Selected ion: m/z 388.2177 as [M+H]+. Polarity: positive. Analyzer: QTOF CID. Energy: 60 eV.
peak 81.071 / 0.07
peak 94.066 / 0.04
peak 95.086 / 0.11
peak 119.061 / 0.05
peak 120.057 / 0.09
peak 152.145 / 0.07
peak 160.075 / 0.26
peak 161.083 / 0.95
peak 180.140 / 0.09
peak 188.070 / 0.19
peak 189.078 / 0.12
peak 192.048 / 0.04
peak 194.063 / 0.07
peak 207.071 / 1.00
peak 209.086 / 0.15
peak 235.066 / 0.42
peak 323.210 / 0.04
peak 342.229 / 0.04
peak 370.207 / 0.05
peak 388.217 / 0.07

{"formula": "C20H29N5OS", "fragments": "235.066 C10H11N4OS+; 209.086 C9H13N4S+; 207.071 C9H11N4S+; 189.078 C9H9N4O+; 188.070 C9H8N4O+; 180.140 C11H18NO+; 161.083 C8H9N4+; 95.086 C7H11+", "smiles": "S(C)c1nc2nc(C)c(CC(=O)N3CCC4(CCCCCC4)C3)c(C)n2n1"}
